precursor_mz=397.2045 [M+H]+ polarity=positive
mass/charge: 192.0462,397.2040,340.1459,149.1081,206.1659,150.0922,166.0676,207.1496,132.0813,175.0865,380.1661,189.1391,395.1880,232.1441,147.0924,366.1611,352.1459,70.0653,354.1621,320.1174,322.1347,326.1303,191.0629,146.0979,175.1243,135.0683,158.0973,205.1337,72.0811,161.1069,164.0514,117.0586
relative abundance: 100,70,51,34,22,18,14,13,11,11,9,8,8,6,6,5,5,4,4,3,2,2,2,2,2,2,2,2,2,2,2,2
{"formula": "C22H25FN4O2", "fragments": "340.1459 C19H19FN3O2+; 192.0462 C10H7FNO2+; 166.0676 C9H9FNO+", "smiles": "Cc1cc(NC(=O)c2cc3c(cc2F)NC(=O)CC3)cc(N2CCN(C)CC2)c1", "instrument": "Bruker timsTOF Pro 2", "collision_energy": "40 eV", "ccs": "205.0"}
